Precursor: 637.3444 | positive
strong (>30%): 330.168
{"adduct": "[2M+Na]+", "neutral_mass": "307.1784", "formula": "C17H25NO4", "precursor_ion": "C34H50N2NaO8+", "instrument": "Bruker timsTOF Pro 2", "collision_energy": "40 eV", "ccs": "263.0"}
